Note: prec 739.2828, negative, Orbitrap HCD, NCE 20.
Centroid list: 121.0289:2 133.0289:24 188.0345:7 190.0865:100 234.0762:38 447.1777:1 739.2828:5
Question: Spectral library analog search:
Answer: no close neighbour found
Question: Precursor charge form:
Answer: [M-H]-
Question: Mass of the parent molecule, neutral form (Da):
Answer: 740.2914
Question: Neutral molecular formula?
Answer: C37H48N4O8S2
Question: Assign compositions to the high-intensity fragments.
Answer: 190.0865 C11H12NO2-; 133.0289 C8H5O2-
Question: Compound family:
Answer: Carboxylic acids and derivatives / Amino acids, peptides, and analogues
Question: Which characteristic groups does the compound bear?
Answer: carboxylic acid, amide, phenol, aniline nitrogen, sulfonamide, thioether, benzene ring
Question: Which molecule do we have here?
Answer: Odevixibat
Question: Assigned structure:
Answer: CCCCC1(CCCC)CN(c2ccccc2)c2cc(SC)c(OCC(=O)NC(C(=O)NC(CC)C(=O)O)c3ccc(O)cc3)cc2S(=O)(=O)N1
